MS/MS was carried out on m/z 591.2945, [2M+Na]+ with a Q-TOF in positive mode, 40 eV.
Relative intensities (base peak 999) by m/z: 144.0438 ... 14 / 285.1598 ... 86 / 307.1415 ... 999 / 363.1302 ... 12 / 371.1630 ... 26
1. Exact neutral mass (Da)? 284.1525
2. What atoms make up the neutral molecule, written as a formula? C17H20N2O2
3. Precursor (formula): C34H40N4NaO4+
4. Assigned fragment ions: 307.1415 C17H20N2NaO2+
5. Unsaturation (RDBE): 9
6. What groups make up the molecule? amide, benzene ring, indole, morpholine
7. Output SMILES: O=C(c1ccc2cc[nH]c2c1)N1CCOC2CCCCC21
